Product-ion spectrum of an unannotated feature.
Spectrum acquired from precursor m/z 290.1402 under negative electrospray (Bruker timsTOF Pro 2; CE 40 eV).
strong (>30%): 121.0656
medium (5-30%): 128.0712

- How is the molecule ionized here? [M-H]-
- Anyone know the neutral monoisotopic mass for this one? 291.1471
- Deduce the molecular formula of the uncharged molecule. C16H21NO4
- Which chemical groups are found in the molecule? carboxylic acid; amide; benzene ring; piperidine
- Candidate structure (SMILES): Cc1ccc(C)c(OCC(=O)N2CCC(C(=O)O)CC2)c1
- Give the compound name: 1-[2-(2,5-dimethylphenoxy)acetyl]piperidine-4-carboxylic acid
